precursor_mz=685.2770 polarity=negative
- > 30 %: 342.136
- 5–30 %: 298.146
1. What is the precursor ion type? [2M-H]-
2. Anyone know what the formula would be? C19H21NO5
3. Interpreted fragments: 342.136 C19H20NO5-; 298.146 C18H20NO3-
4. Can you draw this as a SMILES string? Cc1cccc(C)c1OC1CCN(C(=O)c2ccc(C(=O)O)o2)CC1
5. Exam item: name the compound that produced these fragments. 5-[4-(2,6-dimethylphenoxy)piperidine-1-carbonyl]furan-2-carboxylic acid
6. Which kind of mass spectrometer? Bruker timsTOF Pro 2
7. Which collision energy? 20 eV
8. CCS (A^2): 257.7
